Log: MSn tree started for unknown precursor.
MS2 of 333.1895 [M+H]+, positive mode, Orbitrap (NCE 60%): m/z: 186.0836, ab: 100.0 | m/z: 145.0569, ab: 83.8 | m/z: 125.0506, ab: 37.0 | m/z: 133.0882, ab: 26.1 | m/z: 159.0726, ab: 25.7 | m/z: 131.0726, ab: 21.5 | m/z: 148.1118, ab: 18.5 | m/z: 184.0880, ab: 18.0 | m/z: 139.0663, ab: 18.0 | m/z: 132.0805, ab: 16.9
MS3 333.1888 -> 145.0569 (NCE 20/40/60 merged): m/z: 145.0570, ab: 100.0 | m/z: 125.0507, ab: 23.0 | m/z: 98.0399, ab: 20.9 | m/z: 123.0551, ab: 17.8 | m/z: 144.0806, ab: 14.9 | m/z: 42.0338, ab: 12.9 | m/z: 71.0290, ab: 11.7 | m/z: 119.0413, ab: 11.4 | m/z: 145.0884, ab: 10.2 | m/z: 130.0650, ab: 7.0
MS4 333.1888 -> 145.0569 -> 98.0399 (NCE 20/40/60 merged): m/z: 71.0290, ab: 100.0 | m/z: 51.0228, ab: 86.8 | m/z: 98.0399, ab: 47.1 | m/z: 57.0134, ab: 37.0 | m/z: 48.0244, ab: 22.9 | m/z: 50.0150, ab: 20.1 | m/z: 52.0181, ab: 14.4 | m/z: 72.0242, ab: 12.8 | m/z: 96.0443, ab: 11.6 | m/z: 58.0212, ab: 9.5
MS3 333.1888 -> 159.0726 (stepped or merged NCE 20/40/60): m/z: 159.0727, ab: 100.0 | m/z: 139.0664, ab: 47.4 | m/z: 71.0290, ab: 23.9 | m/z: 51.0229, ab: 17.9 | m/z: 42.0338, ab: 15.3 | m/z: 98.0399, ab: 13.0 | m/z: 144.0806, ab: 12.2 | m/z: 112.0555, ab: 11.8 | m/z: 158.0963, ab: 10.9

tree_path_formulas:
C18H23F2N4+ -(C12H16N2)-> C6H7F2N2+ -(CH2FN)-> C5H5FN+
1. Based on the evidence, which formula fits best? C18H22F2N4
2. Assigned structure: Cc1cccc(N2CCN(c3cc(C(F)F)nc(C)n3)CC2)c1C
